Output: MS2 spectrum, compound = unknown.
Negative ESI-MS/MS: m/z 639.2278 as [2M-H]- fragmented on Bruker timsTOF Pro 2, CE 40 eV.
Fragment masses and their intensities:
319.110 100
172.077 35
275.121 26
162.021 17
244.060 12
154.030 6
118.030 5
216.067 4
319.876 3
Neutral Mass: 320.1172
Precursor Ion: C32H33F2N4O8-
Fragments: 319.110 C16H16FN2O4-, 118.030 C7H4NO-
Formula: C16H17FN2O4
Rdbe: 9
Groups: carboxylic acid; amide; benzene ring; aryl fluoride
Smiles: CCc1noc(CC)c1CC(=O)Nc1cc(C(=O)O)ccc1F
Name: 3-[2-(3,5-diethyl-1,2-oxazol-4-yl)acetamido]-4-fluorobenzoic acid
